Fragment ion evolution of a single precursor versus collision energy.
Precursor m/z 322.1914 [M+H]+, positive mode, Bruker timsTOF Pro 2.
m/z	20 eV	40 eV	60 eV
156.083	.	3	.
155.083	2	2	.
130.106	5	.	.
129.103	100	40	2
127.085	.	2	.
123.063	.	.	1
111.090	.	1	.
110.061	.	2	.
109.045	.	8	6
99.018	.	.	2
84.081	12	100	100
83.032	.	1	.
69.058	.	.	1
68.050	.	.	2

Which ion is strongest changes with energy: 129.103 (C6H13N2O+) at the low end, 84.081 (C5H10N+) at the high end.
{"formula": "C17H24FN3O2", "smiles": "N(CC(C)(C)c1ccc(F)cc1)C(=O)NC1CCCCNC1=O"}
